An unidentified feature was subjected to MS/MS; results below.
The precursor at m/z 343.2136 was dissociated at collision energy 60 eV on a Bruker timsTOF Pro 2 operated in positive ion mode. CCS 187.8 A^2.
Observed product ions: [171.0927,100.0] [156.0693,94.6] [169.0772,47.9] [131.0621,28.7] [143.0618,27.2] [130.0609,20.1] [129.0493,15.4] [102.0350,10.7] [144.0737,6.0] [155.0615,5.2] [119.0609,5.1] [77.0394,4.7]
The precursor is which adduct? [M+H]+. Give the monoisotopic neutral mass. 342.2056. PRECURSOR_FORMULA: C19H27N4O2+. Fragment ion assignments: 171.0927 C11H11N2+, 169.0772 C11H9N2+, 156.0693 C10H8N2+, 143.0618 C9H7N2+, 131.0621 C8H7N2+. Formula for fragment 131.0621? C8H7N2+. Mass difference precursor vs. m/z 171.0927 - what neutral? C8H16N2O2. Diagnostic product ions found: 77.0394 = phenyl. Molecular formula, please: C19H26N4O2. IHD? 9. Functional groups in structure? methoxy, urea, benzene ring, imidazole. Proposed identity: 1-[(1-cyclopropyl-1H-1,3-benzodiazol-2-yl)methyl]-3-{[1-(methoxymethyl)cyclobutyl]methyl}urea. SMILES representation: COCC1(CNC(=O)NCc2nc3ccccc3n2C2CC2)CCC1.
